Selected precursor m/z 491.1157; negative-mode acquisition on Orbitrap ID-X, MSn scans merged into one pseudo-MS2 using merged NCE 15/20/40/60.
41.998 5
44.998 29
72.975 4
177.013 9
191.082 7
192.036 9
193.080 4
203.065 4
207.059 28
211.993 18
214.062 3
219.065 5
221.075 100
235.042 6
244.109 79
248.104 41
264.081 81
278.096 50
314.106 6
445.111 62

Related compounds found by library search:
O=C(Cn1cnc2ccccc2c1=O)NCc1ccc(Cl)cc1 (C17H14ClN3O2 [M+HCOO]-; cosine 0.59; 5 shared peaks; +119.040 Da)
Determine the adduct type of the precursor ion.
[M+HCOO]-
Neutral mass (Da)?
446.1179
Empirical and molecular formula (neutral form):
C21H23ClN4O3S
What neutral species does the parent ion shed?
CH2O2 (formic acid from the adduct) to 445.111
Which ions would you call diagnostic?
41.998 = cyanate
Give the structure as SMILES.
CCCc1cnc2c(c1SCC(=O)NCc1ccccc1Cl)c(=O)n(C)c(=O)n2C
